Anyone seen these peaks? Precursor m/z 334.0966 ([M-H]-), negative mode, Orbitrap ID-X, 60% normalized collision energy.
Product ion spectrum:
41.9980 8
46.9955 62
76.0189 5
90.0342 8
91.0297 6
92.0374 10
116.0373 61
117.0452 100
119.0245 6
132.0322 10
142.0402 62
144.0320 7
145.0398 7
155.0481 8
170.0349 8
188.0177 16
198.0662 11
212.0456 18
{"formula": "C14H17N5O3S", "smiles": "COC(=O)C(CCSC)NC(=O)c1ccc(-n2cnnn2)cc1"}
